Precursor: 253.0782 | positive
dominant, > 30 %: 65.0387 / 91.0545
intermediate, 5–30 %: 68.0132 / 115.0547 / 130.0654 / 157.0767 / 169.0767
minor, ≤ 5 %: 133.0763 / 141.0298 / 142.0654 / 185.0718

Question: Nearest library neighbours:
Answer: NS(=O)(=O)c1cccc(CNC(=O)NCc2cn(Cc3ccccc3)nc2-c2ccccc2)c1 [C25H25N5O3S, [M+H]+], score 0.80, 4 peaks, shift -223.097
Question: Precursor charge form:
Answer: [M+H]+
Question: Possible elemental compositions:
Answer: C12H10F2N2O2 (-0.4 ppm), C17H13Cl (+1.4 ppm), C9H17ClN2O2S (+4.0 ppm), C7H13F5N2S (-4.1 ppm), C9H11F3N2O3 (-5.0 ppm); 13 CHNOPSFCl formulas within 5 ppm
Question: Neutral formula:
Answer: C12H10F2N2O2
Question: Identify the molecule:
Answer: 5-(difluoromethyl)-1-(2-methylphenyl)-1H-pyrazole-4-carboxylic acid
Question: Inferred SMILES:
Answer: Cc1ccccc1-n1ncc(C(=O)O)c1C(F)F
Question: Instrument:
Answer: Orbitrap ID-X
Question: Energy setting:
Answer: 60% (normalized)
